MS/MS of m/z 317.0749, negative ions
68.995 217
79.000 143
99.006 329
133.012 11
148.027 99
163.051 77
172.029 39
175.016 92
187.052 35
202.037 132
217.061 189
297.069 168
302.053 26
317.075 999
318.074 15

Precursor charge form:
[M-H]-
Formulas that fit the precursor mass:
C13H13F3N2O4 (-1.8 ppm), C19H11FN2O2 (+5.4 ppm), C16H12F6 (-6.7 ppm); 75 CHNOPSFCl formulas within 10 ppm
Neutral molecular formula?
C13H13F3N2O4
From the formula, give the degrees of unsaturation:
7
Compound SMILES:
Cn1c(=O)oc2cc(NC(=O)CCOCC(F)(F)F)ccc21
MS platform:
Bruker timsTOF Pro 2
CE:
20/40/60 eV combined
CCS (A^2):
181.1
